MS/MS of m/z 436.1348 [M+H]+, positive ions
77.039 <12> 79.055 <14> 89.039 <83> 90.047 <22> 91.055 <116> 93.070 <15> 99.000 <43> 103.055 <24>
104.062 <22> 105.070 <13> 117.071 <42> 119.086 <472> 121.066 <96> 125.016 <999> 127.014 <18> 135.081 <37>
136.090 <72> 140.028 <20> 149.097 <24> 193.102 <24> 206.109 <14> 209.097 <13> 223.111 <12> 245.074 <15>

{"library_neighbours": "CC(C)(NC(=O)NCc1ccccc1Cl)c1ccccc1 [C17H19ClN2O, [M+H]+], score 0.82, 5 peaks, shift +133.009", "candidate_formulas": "C22H26ClNO4S (+1.0 ppm), C11H23ClF5N5O5 (-7.5 ppm), C16H24ClFN5O4P (+8.4 ppm); 215 CHNOPSFCl formulas within 10 ppm", "formula": "C22H26ClNO4S", "fragments": "125.016 C7H6Cl+, 121.066 C8H9O+, 119.086 C9H11+, 91.055 C7H7+, 89.039 C7H5+", "diagnostic_ions": "125.016 = chlorobenzyl; 91.055 = benzyl/tropylium", "groups": "amide, sulfone, benzene ring, aryl chloride", "smiles": "Cc1cc(C)c(OCC(=O)N(Cc2cccc(Cl)c2)C2CCS(=O)(=O)C2)c(C)c1", "instrument": "Bruker timsTOF Pro 2", "collision_energy": "60 eV", "ccs": "207.5"}
